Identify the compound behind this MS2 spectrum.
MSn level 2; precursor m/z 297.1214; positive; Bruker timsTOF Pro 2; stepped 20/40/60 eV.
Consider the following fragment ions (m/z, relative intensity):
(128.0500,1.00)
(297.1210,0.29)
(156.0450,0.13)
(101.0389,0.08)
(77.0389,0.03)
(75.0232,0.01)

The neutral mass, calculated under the [M+H]+ assumption, is 297.1214 - 1.0073 = 296.1141 Da.
Q: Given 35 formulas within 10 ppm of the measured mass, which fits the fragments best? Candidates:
C15H15F3N2O +1.6 ppm, 100%
C13H12N8O +2.4 ppm, 100%
C13H20N4S2 +4.0 ppm, 100%
C17H16N2O3 -6.6 ppm, 100%
Fragment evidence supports C15H15F3N2O and C13H12N8O equally; accepted formula C15H15F3N2O at +1.6 ppm with RDBE 8.
Can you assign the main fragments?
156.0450 C10H6NO+, loss of C5H10F3N
128.0500 C9H6N+, loss of C6H10F3NO
Pretty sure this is CCN(CCC(F)(F)F)C(=O)c1ccc2ccccc2n1 - formula checks out as C15H15F3N2O.
